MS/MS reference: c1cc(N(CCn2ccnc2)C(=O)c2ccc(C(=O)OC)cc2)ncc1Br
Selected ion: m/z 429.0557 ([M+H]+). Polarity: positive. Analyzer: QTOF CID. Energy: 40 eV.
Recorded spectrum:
minor [0-5%]:
103.019 [C7H3O+]
intermediate [5-30%]:
135.044 [C8H7O2+],361.018 [C16H14BrN2O3+]
dominant [30-100%]:
163.040 [C9H7O3+]
